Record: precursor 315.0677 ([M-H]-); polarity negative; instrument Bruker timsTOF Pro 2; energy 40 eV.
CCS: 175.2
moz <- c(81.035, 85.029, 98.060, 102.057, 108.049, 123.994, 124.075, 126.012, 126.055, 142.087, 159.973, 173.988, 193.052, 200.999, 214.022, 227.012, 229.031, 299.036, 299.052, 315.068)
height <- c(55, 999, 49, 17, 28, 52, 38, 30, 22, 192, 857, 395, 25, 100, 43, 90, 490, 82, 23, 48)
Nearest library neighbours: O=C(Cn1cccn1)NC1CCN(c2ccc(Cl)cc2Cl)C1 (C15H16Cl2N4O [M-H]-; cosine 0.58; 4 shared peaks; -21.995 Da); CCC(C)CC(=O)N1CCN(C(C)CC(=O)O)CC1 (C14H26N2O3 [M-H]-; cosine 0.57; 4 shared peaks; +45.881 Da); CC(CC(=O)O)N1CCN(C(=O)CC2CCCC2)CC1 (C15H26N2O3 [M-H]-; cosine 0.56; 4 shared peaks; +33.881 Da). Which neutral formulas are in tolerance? C14H18Cl2N2O2 (+1.4 ppm), C8H13ClN10S (+5.0 ppm), C15H18F2OS2 (-5.5 ppm), C13H9FN6O3 (+9.4 ppm); 76 CHNOPSFCl formulas within 10 ppm. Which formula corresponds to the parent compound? C14H18Cl2N2O2. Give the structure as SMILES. CC(C)(O)C(=O)NC1CCN(c2ccc(Cl)cc2Cl)C1. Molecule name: N-[1-(2,4-dichlorophenyl)pyrrolidin-3-yl]-2-hydroxy-2-methylpropanamide.
